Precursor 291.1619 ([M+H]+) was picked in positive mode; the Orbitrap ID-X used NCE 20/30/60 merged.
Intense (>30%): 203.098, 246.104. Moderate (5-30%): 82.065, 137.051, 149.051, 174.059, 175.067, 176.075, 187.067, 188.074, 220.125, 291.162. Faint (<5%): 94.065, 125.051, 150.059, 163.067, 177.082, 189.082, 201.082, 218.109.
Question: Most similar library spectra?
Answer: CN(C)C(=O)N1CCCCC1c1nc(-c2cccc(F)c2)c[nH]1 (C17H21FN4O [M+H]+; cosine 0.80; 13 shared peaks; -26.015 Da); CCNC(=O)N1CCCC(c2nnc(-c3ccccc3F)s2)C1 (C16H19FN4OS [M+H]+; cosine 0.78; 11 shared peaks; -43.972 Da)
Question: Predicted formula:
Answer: C15H19FN4O
Question: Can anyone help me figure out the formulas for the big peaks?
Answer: 246.104 C13H13FN3O+; 220.125 C12H15FN3+; 203.098 C12H12FN2+; 188.074 C11H9FN2+; 187.067 C11H8FN2+; 176.075 C10H9FN2+; 175.067 C10H8FN2+; 82.065 C5H8N+
Question: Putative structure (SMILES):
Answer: CCNC(=O)N1CCC(c2nc3c(F)cccc3[nH]2)CC1
